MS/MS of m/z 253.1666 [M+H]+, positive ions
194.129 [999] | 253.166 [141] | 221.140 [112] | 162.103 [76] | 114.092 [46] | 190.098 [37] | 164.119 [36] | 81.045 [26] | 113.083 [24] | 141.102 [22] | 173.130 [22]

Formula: C12H20N4O2
Fragments: 221.140 C11H17N4O+; 194.129 C10H16N3O+; 190.098 C10H12N3O+; 164.119 C9H14N3+; 162.103 C9H12N3+; 114.092 C6H12NO+
Name: 2-(methoxymethyl)-N-methyl-1-[(1H-pyrazol-3-yl)methyl]pyrrolidine-2-carboxamide
Smiles: C1CN(Cc2cc[nH]n2)C(COC)(C(=O)NC)C1
Instrument: Bruker timsTOF Pro 2
Collision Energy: 20 eV
Ccs: 154.7
